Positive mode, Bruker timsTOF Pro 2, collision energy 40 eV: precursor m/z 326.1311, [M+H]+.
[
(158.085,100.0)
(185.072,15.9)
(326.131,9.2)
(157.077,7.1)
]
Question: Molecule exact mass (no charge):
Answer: 325.1227
Question: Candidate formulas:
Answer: C19H20NO2P (+2.0 ppm), C11H21F5NO2P (+2.5 ppm), C12H24ClN3O3S (+3.5 ppm), C18H16FN3O2 (+3.6 ppm), C8H20FN9S2 (-8.9 ppm); 46 CHNOPSFCl formulas within 10 ppm
Question: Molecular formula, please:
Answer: C18H16FN3O2
Question: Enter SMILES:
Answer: COc1ccc(NC(=O)c2ccc3nc(C)c(C)nc3c2)cc1F
